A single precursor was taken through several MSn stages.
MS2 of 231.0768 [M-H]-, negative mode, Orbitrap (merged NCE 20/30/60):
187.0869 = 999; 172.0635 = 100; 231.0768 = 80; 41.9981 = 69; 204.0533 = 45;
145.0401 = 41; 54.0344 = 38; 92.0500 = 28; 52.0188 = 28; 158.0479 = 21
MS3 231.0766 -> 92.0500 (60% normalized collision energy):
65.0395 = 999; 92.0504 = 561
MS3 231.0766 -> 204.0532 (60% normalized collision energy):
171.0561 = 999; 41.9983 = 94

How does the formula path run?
C12H11N2O3- -(C2H3)-> C10H8N2O3-
Top-ranked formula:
C12H12N2O3
Suggested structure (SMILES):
O=c1nc(CCC(=O)O)n(C)c2ccccc12
